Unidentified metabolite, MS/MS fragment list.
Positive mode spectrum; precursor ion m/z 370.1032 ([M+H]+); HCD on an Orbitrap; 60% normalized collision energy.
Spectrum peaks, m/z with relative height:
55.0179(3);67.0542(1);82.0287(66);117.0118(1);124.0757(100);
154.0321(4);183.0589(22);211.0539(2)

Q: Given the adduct [M+H]+, what is the neutral mass? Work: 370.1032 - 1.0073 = 369.0959 Da.
Accurate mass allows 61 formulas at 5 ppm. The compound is C16H17F2N3O3S (+0.1 ppm, 9 rings plus double bonds).
Main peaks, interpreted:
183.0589 C8H11N2OS+, loss of C8H7F2NO2
154.0321 C7H8NOS+, loss of C9H10F2N2O2
124.0757 C7H10NO+, loss of C9H8F2N2O2S
The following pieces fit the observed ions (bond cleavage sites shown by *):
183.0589 *CSc1nc(CCC)cc(=O)[nH]1
Record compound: MMP-9-IN-1 [C16H17F2N3O3S] CCCc1cc(=O)[nH]c(SCC(=O)Nc2ccc(OC(F)F)cc2)n1
